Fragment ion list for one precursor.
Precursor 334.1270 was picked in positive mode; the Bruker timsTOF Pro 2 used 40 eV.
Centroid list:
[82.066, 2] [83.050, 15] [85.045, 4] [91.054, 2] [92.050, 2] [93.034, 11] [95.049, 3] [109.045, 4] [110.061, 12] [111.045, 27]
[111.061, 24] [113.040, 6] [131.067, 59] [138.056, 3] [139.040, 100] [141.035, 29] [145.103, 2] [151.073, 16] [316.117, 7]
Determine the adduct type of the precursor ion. [M+H]+
Give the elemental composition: C15H18F3NO4
Which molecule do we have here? 3-methyl-5-({[3-(trifluoromethyl)cyclohexyl]formamido}methyl)furan-2-carboxylic acid
Top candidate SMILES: Cc1cc(CNC(=O)C2CCCC(C(F)(F)F)C2)oc1C(=O)O
